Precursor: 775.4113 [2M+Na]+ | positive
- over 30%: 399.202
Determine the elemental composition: C19H28N4O4. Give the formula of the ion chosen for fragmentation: C38H56N8NaO8+. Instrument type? Bruker timsTOF Pro 2. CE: stepped 20/40/60 eV. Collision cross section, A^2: 272.7.
